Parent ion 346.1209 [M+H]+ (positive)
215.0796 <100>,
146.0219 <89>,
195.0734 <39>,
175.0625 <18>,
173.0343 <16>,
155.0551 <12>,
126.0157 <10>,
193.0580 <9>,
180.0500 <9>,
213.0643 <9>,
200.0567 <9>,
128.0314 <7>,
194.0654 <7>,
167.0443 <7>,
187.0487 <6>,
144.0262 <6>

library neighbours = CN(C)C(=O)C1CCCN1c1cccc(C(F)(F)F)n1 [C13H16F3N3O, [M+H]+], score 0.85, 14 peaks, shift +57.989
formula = C15H18F3N3OS
smiles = O=C(C1CCCN1c1cccc(C(F)(F)F)n1)N1CCSCC1
name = 4-{1-[6-(trifluoromethyl)pyridin-2-yl]pyrrolidine-2-carbonyl}thiomorpholine
instrument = Bruker timsTOF Pro 2
collision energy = 60 eV
ccs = 170.8
